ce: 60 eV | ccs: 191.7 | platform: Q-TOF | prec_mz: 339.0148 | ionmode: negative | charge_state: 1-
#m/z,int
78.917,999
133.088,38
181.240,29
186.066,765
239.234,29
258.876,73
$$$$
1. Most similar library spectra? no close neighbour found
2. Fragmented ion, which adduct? [M-H]-
3. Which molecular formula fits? C14H14BrFN2O2
4. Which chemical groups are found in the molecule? amide, benzene ring, aryl fluoride, aryl bromide
5. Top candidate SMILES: Cc1noc(C)c1NC(=O)CCc1cccc(F)c1Br
